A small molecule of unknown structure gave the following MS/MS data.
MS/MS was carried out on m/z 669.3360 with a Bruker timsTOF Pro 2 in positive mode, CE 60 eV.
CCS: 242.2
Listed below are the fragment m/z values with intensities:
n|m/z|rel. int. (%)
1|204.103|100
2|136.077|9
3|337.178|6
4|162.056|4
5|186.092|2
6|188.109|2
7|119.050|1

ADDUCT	[2M+H]+
NEUTRAL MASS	334.1641
FORMULA	C16H22N4O4
GROUPS	amide; lactam; primary amine; benzene ring
SMILES	CCC1Oc2cc(C(C)NC(=O)CNC(=O)CN)ccc2NC1=O
NAME	2-amino-N-({[1-(2-ethyl-3-oxo-3,4-dihydro-2H-1,4-benzoxazin-7-yl)ethyl]carbamoyl}methyl)acetamide
